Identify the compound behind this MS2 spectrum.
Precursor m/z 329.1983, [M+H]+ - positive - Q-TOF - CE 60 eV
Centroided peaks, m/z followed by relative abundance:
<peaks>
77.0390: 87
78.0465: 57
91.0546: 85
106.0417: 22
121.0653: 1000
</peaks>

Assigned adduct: [M+H]+. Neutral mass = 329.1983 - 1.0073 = 328.1910 Da.
Mass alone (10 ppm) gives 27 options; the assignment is C18H24N4O2, error +3.3 ppm, RDBE 9.
Here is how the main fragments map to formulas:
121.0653 C8H9O+, loss of C10H16N4O; methoxybenzyl
91.0546 C7H7+, loss of C11H18N4O2; benzyl/tropylium
78.0465 C6H6+, loss of C12H19N4O2
77.0390 C6H5+, loss of C12H20N4O2; phenyl
Fragment-to-structure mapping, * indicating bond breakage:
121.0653 *Cc1ccc(OC)cc1
91.0546 *Cc1ccc(*)cc1
78.0465 *c1ccc(*)cc1
77.0390 *c1ccc(*)cc1
The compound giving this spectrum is [(1-{1-[(4-methoxyphenyl)methyl]-1H-pyrazole-4-carbonyl}pyrrolidin-3-yl)methyl](methyl)amine, C18H24N4O2, SMILES CNCC1CCN(C(=O)c2cnn(Cc3ccc(OC)cc3)c2)C1.
